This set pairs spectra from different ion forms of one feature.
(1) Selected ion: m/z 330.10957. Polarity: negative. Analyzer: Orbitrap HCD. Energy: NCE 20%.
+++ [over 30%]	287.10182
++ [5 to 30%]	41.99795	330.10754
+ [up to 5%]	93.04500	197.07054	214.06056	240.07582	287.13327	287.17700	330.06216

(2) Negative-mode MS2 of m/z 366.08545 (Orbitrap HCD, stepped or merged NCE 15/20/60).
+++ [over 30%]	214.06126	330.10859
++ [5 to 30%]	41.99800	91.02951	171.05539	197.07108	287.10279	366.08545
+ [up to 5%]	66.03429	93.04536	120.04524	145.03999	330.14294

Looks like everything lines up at 331.1168 from 330.10957 as [M-H]-; 331.1160 from 366.08545 as [M+Cl]- neutral.
Formula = C16H17N3O5
Fragments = from the [M-H]- precursor, 41.99795 CNO-
Class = Pyrimidine nucleosides / Pyrimidine 2-deoxyribonucleosides
Smiles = O=C(Nc1ccn(C2CC(O)C(CO)O2)c(=O)n1)c1ccccc1
Name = N4-Benzoyl-2'-deoxycytidine
